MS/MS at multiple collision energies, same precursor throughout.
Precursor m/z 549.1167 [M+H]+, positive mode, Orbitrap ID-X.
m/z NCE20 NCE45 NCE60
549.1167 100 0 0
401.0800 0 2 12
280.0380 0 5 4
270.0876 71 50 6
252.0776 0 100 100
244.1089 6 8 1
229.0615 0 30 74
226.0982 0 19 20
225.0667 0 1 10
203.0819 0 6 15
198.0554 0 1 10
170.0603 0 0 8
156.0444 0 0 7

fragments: 270.0876 C14H12N3O3+
formula: C23H16F8N4O3
smiles: CNC(=O)c1cc(Oc2ccc(NC(=O)Nc3cc(C(F)(C(F)(F)F)C(F)(F)F)ccc3F)cc2)ccn1
name: APS6-45
